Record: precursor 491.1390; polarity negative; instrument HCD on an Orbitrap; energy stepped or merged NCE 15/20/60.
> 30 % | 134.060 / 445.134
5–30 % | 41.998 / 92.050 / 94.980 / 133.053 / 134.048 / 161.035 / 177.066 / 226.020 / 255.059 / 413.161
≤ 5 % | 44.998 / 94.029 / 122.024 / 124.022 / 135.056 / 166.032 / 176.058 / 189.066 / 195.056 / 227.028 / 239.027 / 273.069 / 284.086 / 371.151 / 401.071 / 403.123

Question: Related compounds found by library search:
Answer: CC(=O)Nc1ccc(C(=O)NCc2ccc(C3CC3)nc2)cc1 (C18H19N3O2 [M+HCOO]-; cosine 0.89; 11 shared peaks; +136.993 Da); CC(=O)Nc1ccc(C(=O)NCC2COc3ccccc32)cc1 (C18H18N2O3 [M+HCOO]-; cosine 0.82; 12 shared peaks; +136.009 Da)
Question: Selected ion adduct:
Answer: [M+HCOO]-
Question: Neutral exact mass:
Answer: 446.1413
Question: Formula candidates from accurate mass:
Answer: C24H22N4O3S (-1.0 ppm), C15H24FN8O3PS (-1.3 ppm), C17H25F3O10 (+1.8 ppm), C18H27ClF4N2O2S (-2.2 ppm), C15H31ClN4O5S2 (-3.7 ppm); 134 CHNOPSFCl formulas within 5 ppm
Question: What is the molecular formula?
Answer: C24H22N4O3S
Question: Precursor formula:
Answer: C25H23N4O5S-
Question: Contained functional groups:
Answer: amide; lactam; benzene ring; pyridine
Question: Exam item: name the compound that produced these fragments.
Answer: 4-ACETAMIDO-N-[(6-ETHYL-5-OXO-5,6-DIHYDROPYRIDO[2,3-B][1,5]BENZOTHIAZEPIN-9-YL)METHYL]BENZAMIDE
Question: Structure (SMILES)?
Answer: CCN1C(=O)c2cccnc2Sc2cc(CNC(=O)c3ccc(NC(C)=O)cc3)ccc21
